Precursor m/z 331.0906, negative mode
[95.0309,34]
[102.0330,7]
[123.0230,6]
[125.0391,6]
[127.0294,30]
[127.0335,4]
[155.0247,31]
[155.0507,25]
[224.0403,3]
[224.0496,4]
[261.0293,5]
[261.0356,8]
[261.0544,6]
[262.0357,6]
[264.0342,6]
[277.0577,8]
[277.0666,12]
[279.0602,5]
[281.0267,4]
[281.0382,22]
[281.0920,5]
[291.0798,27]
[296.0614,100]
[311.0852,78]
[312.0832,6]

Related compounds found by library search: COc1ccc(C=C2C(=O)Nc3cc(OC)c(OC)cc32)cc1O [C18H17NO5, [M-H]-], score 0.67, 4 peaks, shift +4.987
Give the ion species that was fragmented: [M-H]-
Which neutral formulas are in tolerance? C12H20N4O3S2 (+0.6 ppm), C11H22ClFN2O4S (+1.8 ppm), C17H14F2N2O3 (+1.9 ppm); 80 CHNOPSFCl formulas within 10 ppm
Which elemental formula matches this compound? C17H14F2N2O3
Major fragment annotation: 311.0852 C17H12FN2O3-, 296.0614 C16H9FN2O3-, 155.0247 C9H3N2O-
Elucidated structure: COc1ccc(F)c(C(=O)NCc2cc(C#N)ccc2F)c1OC
MS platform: Bruker timsTOF Pro 2
Collision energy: 20 eV
CCS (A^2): 183.7
